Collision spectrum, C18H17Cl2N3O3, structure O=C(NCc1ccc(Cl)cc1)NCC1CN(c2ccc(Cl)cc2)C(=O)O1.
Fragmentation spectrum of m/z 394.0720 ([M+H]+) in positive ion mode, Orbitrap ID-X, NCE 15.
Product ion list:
56.0492 7
125.0148 68
166.0416 3
227.0581 100
394.0728 8
